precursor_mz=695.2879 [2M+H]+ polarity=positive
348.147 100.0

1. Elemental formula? C18H22ClN3O2
2. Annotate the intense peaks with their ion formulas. 348.147 C18H23ClN3O2+
3. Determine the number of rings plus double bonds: 9
4. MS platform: Bruker timsTOF Pro 2
5. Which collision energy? 20 eV
6. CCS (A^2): 260.3
